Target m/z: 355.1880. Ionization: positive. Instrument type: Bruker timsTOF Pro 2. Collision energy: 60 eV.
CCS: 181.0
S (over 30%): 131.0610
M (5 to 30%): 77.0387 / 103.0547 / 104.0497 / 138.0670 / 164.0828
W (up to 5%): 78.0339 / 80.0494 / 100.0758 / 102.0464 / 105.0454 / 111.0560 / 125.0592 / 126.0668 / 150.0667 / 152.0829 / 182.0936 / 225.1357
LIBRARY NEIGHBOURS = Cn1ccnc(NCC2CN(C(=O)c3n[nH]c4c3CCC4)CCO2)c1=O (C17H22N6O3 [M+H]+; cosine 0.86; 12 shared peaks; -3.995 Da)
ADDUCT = [M+H]+
CANDIDATE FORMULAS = C18H22N6O2 (+0.8 ppm), C17H26F4O3 (-3.1 ppm), C16H27N4O3P (-3.8 ppm); 51 CHNOPSFCl formulas within 10 ppm
FORMULA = C18H22N6O2
PRECURSOR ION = C18H23N6O2+
RDBE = 11
GROUPS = tertiary amine, benzene ring, morpholine, pyrazole
SMILES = Cn1ccnc(NCC2CN(Cc3ccc4cn[nH]c4c3)CCO2)c1=O
